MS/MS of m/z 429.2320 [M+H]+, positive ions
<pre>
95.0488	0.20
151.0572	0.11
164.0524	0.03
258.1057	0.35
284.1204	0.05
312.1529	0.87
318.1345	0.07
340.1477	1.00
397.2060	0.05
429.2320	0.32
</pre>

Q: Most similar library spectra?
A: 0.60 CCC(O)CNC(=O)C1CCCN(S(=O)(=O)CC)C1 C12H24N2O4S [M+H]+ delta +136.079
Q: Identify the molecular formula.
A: C23H32N4O2S
Q: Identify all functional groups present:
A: amide, methoxy, benzene ring, piperidine
Q: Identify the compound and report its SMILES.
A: COCCCNC(=O)C1CCN(c2ccc(Sc3ccc(C(C)C)cc3)nn2)CC1
Q: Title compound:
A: N-(3-METHOXYPROPYL)-1-(6-{[4-(PROPAN-2-YL)PHENYL]SULFANYL}PYRIDAZIN-3-YL)PIPERIDINE-4-CARBOXAMIDE
Q: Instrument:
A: Orbitrap ID-X
Q: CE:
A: NCE 45
